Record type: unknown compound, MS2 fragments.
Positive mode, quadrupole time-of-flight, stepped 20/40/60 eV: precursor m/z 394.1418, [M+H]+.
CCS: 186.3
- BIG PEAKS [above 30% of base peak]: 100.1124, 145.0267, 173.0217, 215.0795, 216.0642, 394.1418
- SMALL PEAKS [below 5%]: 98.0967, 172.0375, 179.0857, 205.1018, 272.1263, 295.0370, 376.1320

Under [M+H]+, neutral M equals 394.1418 - 1.0073 = 393.1345 Da.
133 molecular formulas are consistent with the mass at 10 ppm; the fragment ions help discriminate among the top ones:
C19H24NO6P +1.0 ppm, 100%
C22H15N7O +1.8 ppm, 100%
C14H16F5N7O +2.2 ppm, 100%
C18H20FN3O6 +2.3 ppm, 100%
C16H22F3N3O3S +2.9 ppm, 100%
C16H22F3N3O3S and C22H15N7O tie on the fragments. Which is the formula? C16H22F3N3O3S (+2.9 ppm, RDBE 6).
Subformula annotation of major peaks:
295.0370 C10H10F3N2O3S+, loss of C6H13N
215.0795 C10H10F3N2+, loss of C6H13NO3S
173.0217 C8H4F3O+, loss of C8H19N3O2S
145.0267 C7H4F3+, loss of C9H19N3O3S
100.1124 C6H14N+, loss of C10H9F3N2O3S
98.0967 C6H12N+, loss of C10H11F3N2O3S
Candidate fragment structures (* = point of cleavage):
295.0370 *S(=O)(=O)NCCNC(=O)c1ccc(C(F)(F)F)cc1
173.0217 *C(=O)c1ccc(C(F)(F)F)cc1
145.0267 *c1ccc(C(F)(F)F)cc1
100.1124 *N1CCC(C)CC1
We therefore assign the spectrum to CC1CCN(S(=O)(=O)NCCNC(=O)c2ccc(C(F)(F)F)cc2)CC1, a compound of formula C16H22F3N3O3S.
